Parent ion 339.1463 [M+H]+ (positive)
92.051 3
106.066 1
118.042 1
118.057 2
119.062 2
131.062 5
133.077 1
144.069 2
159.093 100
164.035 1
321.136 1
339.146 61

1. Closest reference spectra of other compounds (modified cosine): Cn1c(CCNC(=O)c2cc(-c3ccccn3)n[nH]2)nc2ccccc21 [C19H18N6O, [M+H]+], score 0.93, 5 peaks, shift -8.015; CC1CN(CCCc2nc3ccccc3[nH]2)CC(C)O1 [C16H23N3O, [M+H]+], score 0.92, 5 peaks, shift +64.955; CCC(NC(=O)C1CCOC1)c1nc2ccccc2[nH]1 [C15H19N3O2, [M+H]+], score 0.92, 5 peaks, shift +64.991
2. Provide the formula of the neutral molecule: C18H18N4O3
3. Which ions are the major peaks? 159.093 C10H11N2+, 131.062 C8H7N2+
4. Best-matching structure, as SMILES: c1(C(=O)NCCc2nc3ccccc3n2C)ccc([N+](=O)[O-])c(C)c1
5. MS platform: Bruker timsTOF Pro 2
6. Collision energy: stepped 20/40/60 eV
7. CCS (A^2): 187.0
